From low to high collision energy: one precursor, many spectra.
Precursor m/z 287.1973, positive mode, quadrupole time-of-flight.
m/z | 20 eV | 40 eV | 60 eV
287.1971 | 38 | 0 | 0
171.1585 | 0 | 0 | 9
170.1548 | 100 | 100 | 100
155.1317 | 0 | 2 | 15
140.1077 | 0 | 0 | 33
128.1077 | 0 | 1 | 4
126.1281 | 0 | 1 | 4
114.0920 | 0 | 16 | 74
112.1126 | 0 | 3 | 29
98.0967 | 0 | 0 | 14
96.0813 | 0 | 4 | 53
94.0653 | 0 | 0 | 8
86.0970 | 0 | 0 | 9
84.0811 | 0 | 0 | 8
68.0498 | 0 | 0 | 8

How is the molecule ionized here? [M+H]+. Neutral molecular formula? C14H26N2O4. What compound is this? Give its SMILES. CC1CN(C(C(=O)NCCC(=O)O)C(C)C)CC(C)O1.
